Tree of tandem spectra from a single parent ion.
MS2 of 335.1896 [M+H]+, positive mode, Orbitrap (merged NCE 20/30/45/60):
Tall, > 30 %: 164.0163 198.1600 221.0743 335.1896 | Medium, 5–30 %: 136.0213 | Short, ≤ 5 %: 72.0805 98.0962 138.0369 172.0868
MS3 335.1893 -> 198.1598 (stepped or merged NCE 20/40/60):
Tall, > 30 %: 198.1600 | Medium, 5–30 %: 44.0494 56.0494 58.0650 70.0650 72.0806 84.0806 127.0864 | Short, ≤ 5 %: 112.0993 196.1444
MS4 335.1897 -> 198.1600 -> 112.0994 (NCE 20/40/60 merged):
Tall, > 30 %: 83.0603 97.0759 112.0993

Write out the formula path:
C17H27N4OS+ -(C7H7NS)-> C10H20N3O+ -(C4H8NO)-> C6H12N2+
Q: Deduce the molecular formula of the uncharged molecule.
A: C17H26N4OS
Q: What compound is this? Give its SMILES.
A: CCN1CCN(CCCNC(=O)c2cc3sccc3n2C)CC1
